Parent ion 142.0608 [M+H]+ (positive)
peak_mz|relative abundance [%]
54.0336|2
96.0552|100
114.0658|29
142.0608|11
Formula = C5H7N3O2
Smiles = Cn1ncnc1CC(=O)O
Instrument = Orbitrap ID-X
Collision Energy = NCE 30%
